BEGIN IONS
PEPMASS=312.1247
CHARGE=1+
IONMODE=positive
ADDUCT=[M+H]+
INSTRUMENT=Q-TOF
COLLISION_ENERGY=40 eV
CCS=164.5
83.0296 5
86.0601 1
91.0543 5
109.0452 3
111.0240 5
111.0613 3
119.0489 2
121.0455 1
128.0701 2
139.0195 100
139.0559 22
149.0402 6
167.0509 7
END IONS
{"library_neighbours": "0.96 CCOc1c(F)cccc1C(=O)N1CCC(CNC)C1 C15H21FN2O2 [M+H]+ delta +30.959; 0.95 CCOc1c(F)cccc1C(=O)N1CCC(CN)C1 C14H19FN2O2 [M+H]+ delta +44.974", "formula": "C15H18FNO5", "groups": "carboxylic acid; amide; benzene ring; morpholine; aryl fluoride", "smiles": "CCOc1c(F)cccc1C(=O)N1CCOC(CC(=O)O)C1"}
